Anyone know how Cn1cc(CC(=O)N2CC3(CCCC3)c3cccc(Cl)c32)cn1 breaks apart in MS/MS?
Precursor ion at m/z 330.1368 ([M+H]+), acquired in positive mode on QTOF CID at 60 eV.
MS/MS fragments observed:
68.0506(4), 77.0399(4) = C6H5+, 95.0611(100) = C5H7N2+
130.0660(20) = C9H8N+, 140.0269(28) = C7H7ClN+, 143.0738(5) = C10H9N+
164.0267(11) = C9H7ClN+
